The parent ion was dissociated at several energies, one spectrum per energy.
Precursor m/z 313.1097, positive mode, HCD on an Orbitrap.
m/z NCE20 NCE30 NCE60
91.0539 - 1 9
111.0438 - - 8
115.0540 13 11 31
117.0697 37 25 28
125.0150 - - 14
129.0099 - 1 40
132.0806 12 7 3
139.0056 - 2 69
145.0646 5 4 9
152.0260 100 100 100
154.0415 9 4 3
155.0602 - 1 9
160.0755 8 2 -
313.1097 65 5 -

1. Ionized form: [M+H]+
2. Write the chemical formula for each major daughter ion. 152.0260 C8H7ClN+; 132.0806 C9H10N+; 125.0150 C7H6Cl+; 117.0697 C9H9+; 115.0540 C9H7+
3. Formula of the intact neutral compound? C18H17ClN2O
4. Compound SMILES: CC(=NNC(=O)C1CC1c1ccccc1)c1ccccc1Cl
5. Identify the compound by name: N'-[(1E)-1-(2-chlorophenyl)ethylidene]-2-phenylcyclopropanecarbohydrazide
